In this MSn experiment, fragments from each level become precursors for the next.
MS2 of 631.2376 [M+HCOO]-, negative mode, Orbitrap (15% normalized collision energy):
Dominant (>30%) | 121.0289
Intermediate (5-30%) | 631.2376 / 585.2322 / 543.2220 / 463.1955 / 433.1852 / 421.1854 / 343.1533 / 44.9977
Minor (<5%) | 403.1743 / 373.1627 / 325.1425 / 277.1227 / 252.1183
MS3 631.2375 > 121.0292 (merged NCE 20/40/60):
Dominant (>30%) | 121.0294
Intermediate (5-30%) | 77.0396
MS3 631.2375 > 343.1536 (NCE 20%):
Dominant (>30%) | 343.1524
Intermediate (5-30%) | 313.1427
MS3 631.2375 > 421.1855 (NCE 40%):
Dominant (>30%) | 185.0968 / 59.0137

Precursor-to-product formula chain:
C32H39O13- -(C25H34O11)-> C7H5O2-
C32H39O13- -(C12H16O8)-> C20H23O5-
C32H39O13- -(C10H10O5)-> C22H29O8-
1. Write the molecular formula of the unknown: C31H38O11
2. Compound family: Prenol lipids / Diterpenoids
3. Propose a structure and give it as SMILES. CC(=O)OC1C(=O)C2(C)C(O)CC3OCC3(OC(C)=O)C2C(OC(=O)c2ccccc2)C2(O)CC(O)C(C)=C1C2(C)C
4. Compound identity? Baccatin III
5. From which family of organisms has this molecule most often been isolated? Taxaceae
